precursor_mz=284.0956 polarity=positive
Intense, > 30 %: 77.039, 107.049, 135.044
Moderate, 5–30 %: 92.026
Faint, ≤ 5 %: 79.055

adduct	[M+H]+
formula	C13H17NO4S
smiles	COc1cccc(C(=O)NC2CCS(=O)(=O)C2C)c1
instrument	Bruker timsTOF Pro 2
collision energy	40 eV
ccs	165.2
